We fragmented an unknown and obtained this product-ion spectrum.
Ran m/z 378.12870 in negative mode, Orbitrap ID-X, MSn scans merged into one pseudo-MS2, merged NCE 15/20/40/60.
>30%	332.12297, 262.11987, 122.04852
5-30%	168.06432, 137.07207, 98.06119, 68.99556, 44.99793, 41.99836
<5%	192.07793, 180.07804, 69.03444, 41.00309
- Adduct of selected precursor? [M+HCOO]-
- Suggest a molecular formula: C14H18F3N3O3
- Candidate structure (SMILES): COc1ncc(C)cc1NC(=O)N1CCC(O)(C(F)(F)F)CC1
- Common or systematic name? 4-hydroxy-N-(2-methoxy-5-methylpyridin-3-yl)-4-(trifluoromethyl)piperidine-1-carboxamide
